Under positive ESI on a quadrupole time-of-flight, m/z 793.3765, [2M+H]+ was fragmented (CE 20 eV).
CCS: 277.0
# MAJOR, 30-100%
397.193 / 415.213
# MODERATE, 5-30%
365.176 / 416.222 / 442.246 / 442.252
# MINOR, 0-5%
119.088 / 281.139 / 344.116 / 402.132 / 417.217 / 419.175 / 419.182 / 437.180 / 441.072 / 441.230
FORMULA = C23H25FN2O3
RDBE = 12
SMILES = COC(C)(C(=O)Nc1ccc2c(c1)CCC(=O)N2CC1CC1)c1ccccc1F
